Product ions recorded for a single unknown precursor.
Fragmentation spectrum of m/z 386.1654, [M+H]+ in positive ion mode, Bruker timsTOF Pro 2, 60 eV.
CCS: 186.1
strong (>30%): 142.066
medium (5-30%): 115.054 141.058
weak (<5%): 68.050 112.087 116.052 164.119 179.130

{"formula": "C19H23N5O2S", "smiles": "CC(C)c1nc2n(n1)CCCC2NS(=O)(=O)Cc1cccc2cccnc12"}
